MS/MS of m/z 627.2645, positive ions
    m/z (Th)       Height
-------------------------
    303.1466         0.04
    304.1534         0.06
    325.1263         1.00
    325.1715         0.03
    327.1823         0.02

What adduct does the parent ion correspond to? [2M+Na]+. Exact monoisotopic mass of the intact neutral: 302.1379. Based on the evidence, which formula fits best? C15H18N4O3. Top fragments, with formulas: 325.1263 C15H18N4NaO3+. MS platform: Bruker timsTOF Pro 2. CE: 20/40/60 eV combined. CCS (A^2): 255.3.
